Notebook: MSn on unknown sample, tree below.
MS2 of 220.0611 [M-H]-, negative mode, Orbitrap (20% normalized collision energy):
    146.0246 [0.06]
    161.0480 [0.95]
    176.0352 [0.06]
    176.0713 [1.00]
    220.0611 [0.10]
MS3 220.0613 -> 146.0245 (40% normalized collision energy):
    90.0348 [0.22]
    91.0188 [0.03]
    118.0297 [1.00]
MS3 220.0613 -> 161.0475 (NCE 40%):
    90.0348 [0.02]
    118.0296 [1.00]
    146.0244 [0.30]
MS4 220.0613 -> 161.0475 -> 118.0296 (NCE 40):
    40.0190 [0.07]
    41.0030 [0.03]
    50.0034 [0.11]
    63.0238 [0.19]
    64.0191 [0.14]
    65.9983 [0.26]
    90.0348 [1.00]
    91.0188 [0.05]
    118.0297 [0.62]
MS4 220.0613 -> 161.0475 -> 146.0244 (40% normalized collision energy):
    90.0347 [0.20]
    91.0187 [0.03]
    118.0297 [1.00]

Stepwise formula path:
C11H10NO4- -(C3H6O2)-> C8H4NO2-
C11H10NO4- -(C2H3O2)-> C9H7NO2- -(C2H3O)-> C7H4NO-
C11H10NO4- -(C2H3O2)-> C9H7NO2- -(CH3)-> C8H4NO2-
Question: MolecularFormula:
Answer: C11H11NO4
Question: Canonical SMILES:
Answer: COc1cc(OC)c2[nH]c(C(=O)O)cc2c1
